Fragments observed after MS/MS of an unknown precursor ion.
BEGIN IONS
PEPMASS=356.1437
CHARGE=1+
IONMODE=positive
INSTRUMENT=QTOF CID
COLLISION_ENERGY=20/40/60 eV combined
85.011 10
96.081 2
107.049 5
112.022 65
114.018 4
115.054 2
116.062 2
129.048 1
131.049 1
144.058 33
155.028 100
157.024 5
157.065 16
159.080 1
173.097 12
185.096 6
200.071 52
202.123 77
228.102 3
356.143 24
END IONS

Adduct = [M+H]+
Precursor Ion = C19H22N3O2S+
Formula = C19H21N3O2S
Groups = urea; benzene ring; piperidine; thiazole
Smiles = O=C(NCCc1cscn1)N1CCC2(C=Cc3ccccc3O2)CC1
